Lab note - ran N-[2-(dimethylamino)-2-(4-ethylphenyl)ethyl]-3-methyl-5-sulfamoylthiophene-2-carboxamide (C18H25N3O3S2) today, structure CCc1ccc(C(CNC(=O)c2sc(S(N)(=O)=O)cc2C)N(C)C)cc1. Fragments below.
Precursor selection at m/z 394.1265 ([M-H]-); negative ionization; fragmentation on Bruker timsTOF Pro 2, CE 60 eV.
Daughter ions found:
mz,intensity,formula
175.9846,100,C5H6NO2S2-
113.0082,3,
112.0238,7,C5H6NS-
103.9807,86,
79.9810,48,H2NO2S-
78.0346,56,
77.9654,41,NO2S-
70.9960,99,
63.9635,10,O2S-
Collision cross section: 196.1
